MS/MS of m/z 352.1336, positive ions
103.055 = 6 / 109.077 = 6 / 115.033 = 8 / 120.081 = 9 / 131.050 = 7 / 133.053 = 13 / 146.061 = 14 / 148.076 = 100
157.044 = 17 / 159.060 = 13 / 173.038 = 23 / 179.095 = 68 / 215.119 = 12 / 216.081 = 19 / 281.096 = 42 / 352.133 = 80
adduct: [M+H]+
formula: C16H21N3O4S
rdbe: 8
smiles: CCn1cc(S(=O)(=O)N2CCOC(c3cccc(O)c3)C2)nc1C
instrument: Bruker timsTOF Pro 2
collision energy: stepped 20/40/60 eV
ccs: 175.7
